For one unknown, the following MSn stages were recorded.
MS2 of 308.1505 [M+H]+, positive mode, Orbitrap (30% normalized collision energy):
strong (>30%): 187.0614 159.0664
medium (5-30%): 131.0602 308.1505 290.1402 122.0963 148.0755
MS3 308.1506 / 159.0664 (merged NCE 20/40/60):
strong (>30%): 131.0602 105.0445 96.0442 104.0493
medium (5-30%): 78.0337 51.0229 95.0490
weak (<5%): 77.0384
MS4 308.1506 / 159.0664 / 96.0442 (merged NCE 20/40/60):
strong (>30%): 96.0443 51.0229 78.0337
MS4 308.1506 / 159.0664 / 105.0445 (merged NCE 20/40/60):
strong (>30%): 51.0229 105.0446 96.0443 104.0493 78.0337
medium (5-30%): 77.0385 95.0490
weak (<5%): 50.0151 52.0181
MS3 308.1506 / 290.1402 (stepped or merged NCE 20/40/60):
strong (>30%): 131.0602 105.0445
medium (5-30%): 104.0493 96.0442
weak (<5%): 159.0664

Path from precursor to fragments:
C17H18N5O+, minus C9H11NO gives C8H7N4+, minus C2H2N2 gives C6H5N2+
C17H18N5O+, minus H2O gives C17H16N5+
Formula	C17H17N5O
Smiles	Cc1cc(C)cc(NC(=O)Cc2nc(-c3ccccn3)n[nH]2)c1
Name	N~1~-(3,5-DIMETHYLPHENYL)-2-[3-(2-PYRIDYL)-1H-1,2,4-TRIAZOL-5-YL]ACETAMIDE
